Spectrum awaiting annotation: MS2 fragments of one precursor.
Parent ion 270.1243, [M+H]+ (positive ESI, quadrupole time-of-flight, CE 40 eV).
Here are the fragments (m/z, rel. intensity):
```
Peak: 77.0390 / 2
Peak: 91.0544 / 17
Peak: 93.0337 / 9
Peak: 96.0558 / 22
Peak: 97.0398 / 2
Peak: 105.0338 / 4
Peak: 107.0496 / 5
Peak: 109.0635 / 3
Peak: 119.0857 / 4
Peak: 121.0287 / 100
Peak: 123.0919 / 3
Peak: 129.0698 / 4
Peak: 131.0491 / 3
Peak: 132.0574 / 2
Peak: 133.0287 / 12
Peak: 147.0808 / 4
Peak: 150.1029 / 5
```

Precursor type [M+H]+; M(neutral) = 270.1243 - 1.0073 = 269.1170 Da.
Taking C15H15N3O2 from the 18 candidates at 10 ppm (+2.2 ppm error, RDBE 10).
Subformula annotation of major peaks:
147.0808 C10H11O+, loss of C5H5N3O
133.0287 C8H5O2+, loss of C7H11N3
129.0698 C10H9+, loss of C5H7N3O2
121.0287 C7H5O2+, loss of C8H11N3
107.0496 C7H7O+, loss of C8H9N3O
105.0338 C7H5O+, loss of C8H11N3O; benzoyl
96.0558 C4H6N3+, loss of C11H10O2
93.0337 C6H5O+, loss of C9H11N3O
91.0544 C7H7+, loss of C8H9N3O2
Bond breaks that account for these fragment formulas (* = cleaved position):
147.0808 *c1ccccc1OCC1CC1
133.0287 *COc1ccccc1C(*)=O
121.0287 *Oc1ccccc1C(*)=O
107.0496 *COc1ccccc1*
Answer: C15H15N3O2, c1nccnc1NC(=O)c1ccccc1OCC1CC1
A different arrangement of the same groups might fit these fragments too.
